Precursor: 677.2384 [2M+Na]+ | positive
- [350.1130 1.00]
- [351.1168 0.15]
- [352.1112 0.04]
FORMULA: C16H22ClNO4
FRAGMENTS: 350.1130 C16H22ClNNaO4+
INSTRUMENT: Bruker timsTOF Pro 2
COLLISION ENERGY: 40 eV
CCS: 250.4
